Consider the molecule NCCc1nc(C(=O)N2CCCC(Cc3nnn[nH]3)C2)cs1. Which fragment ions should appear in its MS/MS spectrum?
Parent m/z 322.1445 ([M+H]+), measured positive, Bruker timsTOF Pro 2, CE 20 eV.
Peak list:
126.002 (192)  141.101 (85)  155.026 (342)  209.074 (332)  221.075 (99)  223.091 (814)  233.076 (313)  238.098 (84)  252.121 (138)  265.112 (949)  277.114 (70)  277.120 (81)  293.115 (65)  294.138 (593)  322.144 (1000)
Ion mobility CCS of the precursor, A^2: 174.2
